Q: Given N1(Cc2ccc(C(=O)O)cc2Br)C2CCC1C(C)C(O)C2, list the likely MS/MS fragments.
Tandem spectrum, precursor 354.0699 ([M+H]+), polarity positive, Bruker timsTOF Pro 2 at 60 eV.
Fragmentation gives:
strong (>30%): 184.9606 [C7H6BrO+] 212.9556 [C8H6BrO2+]
medium (5-30%): 78.0471 [C6H6+] 106.0422 [C7H6O+] 134.0372 [C8H6O2+]
weak (<5%): 77.0391 [C6H5+] 94.0659 [C6H8N+] 105.0342 [C7H5O+] 116.0264 [C8H4O+]
